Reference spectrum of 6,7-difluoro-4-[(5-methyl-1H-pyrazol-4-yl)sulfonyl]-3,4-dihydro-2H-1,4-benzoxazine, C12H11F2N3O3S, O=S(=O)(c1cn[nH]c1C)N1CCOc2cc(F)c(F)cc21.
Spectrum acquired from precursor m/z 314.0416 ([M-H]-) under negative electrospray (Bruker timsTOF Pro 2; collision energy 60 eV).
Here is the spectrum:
**FAINT (up to 5%)** 143.9987
**MODERATE (5 to 30%)** 96.0331
**INTENSE (over 30%)** 80.0381
CCS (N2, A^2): 158.1
